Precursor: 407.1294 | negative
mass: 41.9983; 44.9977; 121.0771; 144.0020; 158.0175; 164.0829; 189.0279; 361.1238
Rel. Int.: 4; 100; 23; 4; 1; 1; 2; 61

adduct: [M+HCOO]-
candidate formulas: C18H20ClFN4O (+0.6 ppm), C13H25F2O7P (+1.7 ppm), C16H16F2N6O2 (+2.5 ppm); 52 CHNOPSFCl formulas within 5 ppm
formula: C18H20ClFN4O
precursor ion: C19H21ClFN4O3-
fragments: 361.1238 C18H19ClFN4O-; 144.0020 C6H4ClFN-; 121.0771 C7H9N2-; 41.9983 CNO-
groups: amide; aniline nitrogen; benzene ring; pyrrolidine; pyrazole; aryl fluoride; aryl chloride
smiles: Cn1ncc(C(=O)NC2CCN(c3ccc(Cl)c(F)c3)C2)c1C1CC1
instrument: Orbitrap ID-X, MSn scans merged into one pseudo-MS2
collision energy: NCE 15/20/40/60 merged
